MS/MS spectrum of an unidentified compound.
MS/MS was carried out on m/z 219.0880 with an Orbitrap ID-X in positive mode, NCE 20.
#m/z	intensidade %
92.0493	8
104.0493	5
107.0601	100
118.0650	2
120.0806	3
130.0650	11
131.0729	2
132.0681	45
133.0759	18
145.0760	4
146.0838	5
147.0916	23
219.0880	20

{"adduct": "[M+H]+", "formula": "C10H10N4O2", "smiles": "c1(C(=O)O)nnn(Cc2ccncc2)c1C"}
